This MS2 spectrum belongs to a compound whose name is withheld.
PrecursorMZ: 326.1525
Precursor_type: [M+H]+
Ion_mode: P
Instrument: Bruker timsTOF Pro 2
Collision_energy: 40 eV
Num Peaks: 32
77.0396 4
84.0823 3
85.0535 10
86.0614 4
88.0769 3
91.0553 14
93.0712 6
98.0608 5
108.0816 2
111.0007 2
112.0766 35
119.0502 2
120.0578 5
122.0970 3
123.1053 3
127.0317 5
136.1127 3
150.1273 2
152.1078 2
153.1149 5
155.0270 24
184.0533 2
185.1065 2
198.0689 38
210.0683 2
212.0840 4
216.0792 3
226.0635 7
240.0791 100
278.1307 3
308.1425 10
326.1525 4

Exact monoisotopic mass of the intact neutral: 325.1445. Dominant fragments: 240.0791 C12H15ClNO2+; 198.0689 C10H13ClNO+; 155.0270 C8H8ClO+; 112.0766 C6H10NO+; 91.0553 C7H7+. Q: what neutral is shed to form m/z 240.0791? C5H10O. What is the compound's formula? C17H24ClNO3. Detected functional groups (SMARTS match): alcohol; tertiary amine; benzene ring; morpholine; aryl chloride. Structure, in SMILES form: OC1CCCC1C1COCCN1CCOc1cccc(Cl)c1.
